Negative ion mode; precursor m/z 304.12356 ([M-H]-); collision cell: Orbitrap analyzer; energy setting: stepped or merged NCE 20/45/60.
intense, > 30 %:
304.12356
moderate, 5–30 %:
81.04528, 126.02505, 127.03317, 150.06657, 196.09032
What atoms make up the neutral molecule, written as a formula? C14H19N5OS. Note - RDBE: 8. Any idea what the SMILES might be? Cc1nc(N2CCN(C(=O)c3cn[nH]c3C)CC2)sc1C.
